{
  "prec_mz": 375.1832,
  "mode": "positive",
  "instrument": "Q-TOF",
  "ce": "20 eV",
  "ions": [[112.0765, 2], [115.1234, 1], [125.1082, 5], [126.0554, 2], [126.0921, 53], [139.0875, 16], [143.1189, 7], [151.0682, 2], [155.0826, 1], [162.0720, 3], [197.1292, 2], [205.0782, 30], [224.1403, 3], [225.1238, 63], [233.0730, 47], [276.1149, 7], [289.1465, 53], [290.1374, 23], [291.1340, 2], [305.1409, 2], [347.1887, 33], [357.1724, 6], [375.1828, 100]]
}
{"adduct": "[M+H]+", "formula": "C19H23FN4O3", "smiles": "Cc1cc(-c2noc(CCC(=O)N3CCN(C)C(=O)C3(C)C)n2)ccc1F"}
